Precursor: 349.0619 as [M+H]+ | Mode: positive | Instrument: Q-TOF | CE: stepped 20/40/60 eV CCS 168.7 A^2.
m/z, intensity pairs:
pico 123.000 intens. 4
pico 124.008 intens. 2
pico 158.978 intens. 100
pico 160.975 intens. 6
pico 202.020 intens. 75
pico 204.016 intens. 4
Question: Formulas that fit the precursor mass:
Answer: C16H14Cl2N4O (+0.5 ppm), C15H16F3O2PS (-4.2 ppm), C18H14ClFO4 (-5.3 ppm); 132 CHNOPSFCl formulas within 10 ppm
Question: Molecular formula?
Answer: C16H14Cl2N4O
Question: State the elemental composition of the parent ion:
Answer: C16H15Cl2N4O+
Question: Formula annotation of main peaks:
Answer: 202.020 C9H10Cl2N+, 158.978 C7H5Cl2+, 123.000 C7H4Cl+
Question: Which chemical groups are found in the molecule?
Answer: tertiary amine; benzene ring; pyridine; aryl chloride
Question: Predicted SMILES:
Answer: CN(Cc1cc(Cl)cc(Cl)c1)Cc1nc(-c2ccccn2)no1
Question: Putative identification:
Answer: [(3,5-dichlorophenyl)methyl](methyl){[3-(pyridin-2-yl)-1,2,4-oxadiazol-5-yl]methyl}amine
